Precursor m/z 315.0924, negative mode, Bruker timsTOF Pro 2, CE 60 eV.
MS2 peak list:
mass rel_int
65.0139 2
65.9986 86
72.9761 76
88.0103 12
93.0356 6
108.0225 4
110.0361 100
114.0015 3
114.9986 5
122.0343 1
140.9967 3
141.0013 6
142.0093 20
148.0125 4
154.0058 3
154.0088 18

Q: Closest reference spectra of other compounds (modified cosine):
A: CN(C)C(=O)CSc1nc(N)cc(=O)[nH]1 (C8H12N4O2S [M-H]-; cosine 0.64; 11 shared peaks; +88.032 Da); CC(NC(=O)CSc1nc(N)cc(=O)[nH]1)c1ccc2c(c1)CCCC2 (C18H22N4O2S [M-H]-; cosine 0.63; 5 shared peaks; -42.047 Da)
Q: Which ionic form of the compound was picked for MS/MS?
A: [M-H]-
Q: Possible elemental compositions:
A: C15H16N4O2S (+0.9 ppm), C13H21N2O3PS (-4.3 ppm), C17H17ClN2O2 (+5.8 ppm), C9H18F2N4O4S (-6.3 ppm); 59 CHNOPSFCl formulas within 10 ppm
Q: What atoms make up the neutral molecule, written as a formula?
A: C15H16N4O2S
Q: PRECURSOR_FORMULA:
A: C15H15N4O2S-
Q: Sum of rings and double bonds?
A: 10
Q: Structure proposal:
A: C1c2ccccc2CCN1C(=O)CSc1nc(N)cc(=O)[nH]1
